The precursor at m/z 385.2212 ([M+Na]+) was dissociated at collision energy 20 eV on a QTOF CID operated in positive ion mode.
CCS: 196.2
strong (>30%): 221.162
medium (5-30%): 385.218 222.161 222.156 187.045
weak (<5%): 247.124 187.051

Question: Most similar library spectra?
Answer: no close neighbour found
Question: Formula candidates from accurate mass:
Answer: C19H30N4O3 (+0.5 ppm), C14H30F4N4O2 (+4.1 ppm), C12H27FN10O2 (+4.8 ppm), C17H27FN8 (-6.3 ppm), C16H34N4O3S (-8.8 ppm); 21 CHNOPSFCl formulas within 10 ppm
Question: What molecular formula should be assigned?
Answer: C19H30N4O3
Question: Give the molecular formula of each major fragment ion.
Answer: 222.161 C12H20N3O+, 222.156 C10H21N3NaO+, 221.162 C11H22N2NaO+, 187.051 C10H7N2O2+
Question: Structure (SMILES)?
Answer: CCn1cccc(NC(=O)NC2CCN(C3CCCCC3O)CC2)c1=O
